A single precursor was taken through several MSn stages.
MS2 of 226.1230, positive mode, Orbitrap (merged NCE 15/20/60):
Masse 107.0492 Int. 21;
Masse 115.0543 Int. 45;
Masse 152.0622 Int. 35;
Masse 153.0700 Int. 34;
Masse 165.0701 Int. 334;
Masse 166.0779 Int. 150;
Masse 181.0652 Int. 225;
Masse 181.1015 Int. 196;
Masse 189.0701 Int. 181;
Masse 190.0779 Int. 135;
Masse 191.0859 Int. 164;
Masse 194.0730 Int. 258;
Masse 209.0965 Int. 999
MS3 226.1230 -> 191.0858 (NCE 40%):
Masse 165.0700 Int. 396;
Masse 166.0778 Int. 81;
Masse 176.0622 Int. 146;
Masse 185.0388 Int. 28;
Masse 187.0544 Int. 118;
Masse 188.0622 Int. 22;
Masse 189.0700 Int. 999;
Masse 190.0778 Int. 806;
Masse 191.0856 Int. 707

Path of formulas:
C15H16NO+ -(H5NO)-> C15H11+
{"adduct": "[M+H]+", "formula": "C15H15NO", "smiles": "NC1CC1c1ccc(-c2cccc(O)c2)cc1", "name": "OG-L002"}
